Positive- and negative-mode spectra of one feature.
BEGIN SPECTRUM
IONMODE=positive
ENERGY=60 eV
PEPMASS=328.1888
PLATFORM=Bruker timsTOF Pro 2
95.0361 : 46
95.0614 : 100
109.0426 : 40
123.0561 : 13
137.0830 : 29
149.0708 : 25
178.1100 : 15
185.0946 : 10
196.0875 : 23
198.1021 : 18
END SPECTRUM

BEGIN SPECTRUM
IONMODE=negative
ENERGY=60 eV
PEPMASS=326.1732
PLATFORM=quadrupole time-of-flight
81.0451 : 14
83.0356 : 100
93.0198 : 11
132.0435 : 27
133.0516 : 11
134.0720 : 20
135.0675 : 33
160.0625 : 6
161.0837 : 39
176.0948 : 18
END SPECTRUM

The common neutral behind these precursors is 327.1815 from 328.1888 as [M+H]+; 327.1805 from 326.1732 as [M-H]-.
{"formula": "C16H21N7O", "fragments": "from the [M-H]- precursor, 176.0948 C8H10N5-; 161.0837 C8H9N4-; 135.0675 C6H7N4-; 134.0720 C7H8N3-; 132.0435 C8H6NO-", "smiles": "CCCc1cc(NC2CCOC2c2ccnn2C)n2ncnc2n1"}
